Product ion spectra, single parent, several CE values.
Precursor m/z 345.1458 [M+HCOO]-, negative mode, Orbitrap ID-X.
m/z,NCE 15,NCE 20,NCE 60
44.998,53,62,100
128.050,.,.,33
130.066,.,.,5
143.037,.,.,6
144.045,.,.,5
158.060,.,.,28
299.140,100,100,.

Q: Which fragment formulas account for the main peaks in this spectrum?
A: 299.140 C17H19N2O3-, 158.060 C10H8NO-, 128.050 C9H6N-
Q: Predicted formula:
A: C17H20N2O3
Q: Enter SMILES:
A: COc1ccc2nccc(C(=O)NCC3CCOCC3)c2c1
